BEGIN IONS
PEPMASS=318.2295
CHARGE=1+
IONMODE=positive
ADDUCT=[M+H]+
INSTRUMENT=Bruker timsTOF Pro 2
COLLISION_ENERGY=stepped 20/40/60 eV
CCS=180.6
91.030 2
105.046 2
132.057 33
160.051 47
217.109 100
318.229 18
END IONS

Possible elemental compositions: C14H28FN5O2 (-1.5 ppm), C17H27N5O (+2.1 ppm), C17H35NS2 (+3.6 ppm), C16H32ClN3O (-3.7 ppm); 8 CHNOPSFCl formulas within 10 ppm. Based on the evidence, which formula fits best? C17H27N5O. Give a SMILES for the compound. CC(C)N(CCN(C)C(=O)c1cnc2c(c1)ncn2C)C(C)C. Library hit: N-{2-[bis(propan-2-yl)amino]ethyl}-N,3-dimethyl-3H-imidazo[4,5-b]pyridine-6-carboxamide.
